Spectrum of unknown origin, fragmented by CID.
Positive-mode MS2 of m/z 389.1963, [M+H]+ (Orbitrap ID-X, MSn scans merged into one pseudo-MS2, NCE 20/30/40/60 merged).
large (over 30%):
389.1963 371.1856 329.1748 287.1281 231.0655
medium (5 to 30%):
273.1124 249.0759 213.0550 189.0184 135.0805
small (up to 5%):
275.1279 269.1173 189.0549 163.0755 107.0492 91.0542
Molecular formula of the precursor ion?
C22H29O6+
m/z 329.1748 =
C20H25O4+
What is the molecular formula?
C22H28O6
Chemical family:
Benzopyrans / 1-benzopyrans
What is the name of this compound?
Isoapetalic acid
Annotation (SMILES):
CCCC(CC(=O)O)c1c2c(c(O)c3c1OC(C)C(C)C3=O)C=CC(C)(C)O2
Which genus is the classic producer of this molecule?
Calophyllum
